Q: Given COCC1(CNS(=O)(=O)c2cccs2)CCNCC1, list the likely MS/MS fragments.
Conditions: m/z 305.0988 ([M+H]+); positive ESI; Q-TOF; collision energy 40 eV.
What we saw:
# >30%
110.0972 [C7H12N+],142.1234 [C8H16NO+],146.9576 [C4H3O2S2+],273.0735 [C11H17N2O2S2+]
# 5-30%
82.0665 [C5H8N+],98.0971 [C6H12N+],108.0813 [C7H10N+],109.0891 [C7H11N+]
Ion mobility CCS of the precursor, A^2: 167.7
